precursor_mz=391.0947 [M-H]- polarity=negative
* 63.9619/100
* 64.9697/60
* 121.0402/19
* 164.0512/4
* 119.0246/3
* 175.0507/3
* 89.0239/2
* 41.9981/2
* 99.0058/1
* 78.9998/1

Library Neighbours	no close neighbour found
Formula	C16H19F3N2O4S
Fragments	121.0402 C6H5N2O-, 119.0246 C6H3N2O-, 64.9697 HO2S-, 63.9619 O2S-
Smiles	O=C(NCc1ccc(OCC(F)(F)F)nc1)C1CC12CCS(=O)(=O)CC2
Instrument	Orbitrap ID-X
Collision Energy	60% (normalized)
